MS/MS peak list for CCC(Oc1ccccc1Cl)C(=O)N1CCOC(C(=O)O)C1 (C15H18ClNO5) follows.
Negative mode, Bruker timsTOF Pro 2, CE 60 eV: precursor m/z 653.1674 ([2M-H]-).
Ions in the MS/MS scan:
LARGE, > 30 %	103.0394 [C4H7O3-], 126.9937 [C6H4ClO-], 152.0253 [C8H7ClN-]
Ion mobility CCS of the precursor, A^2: 235.1
